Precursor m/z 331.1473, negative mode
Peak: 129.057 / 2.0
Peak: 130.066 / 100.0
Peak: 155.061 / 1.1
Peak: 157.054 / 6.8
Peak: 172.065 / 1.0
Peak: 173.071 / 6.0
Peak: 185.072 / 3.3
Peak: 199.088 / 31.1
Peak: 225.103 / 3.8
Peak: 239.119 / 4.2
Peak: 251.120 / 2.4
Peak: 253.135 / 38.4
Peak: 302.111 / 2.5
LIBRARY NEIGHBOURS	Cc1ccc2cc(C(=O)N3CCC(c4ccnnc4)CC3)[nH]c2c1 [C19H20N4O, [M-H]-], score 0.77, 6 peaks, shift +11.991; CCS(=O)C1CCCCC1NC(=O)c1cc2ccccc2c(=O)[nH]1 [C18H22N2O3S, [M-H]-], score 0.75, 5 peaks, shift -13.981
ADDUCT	[M-H]-
NEUTRAL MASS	332.1558
FORMULA	C18H24N2O2S
FRAGMENTS	253.135 C16H17N2O-; 199.088 C12H11N2O-; 130.066 C9H8N-
SMILES	CCS(=O)C1CCCC(NC(=O)c2c(C)[nH]c3ccccc23)C1
INSTRUMENT	Bruker timsTOF Pro 2
COLLISION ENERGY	40 eV
CCS	201.2
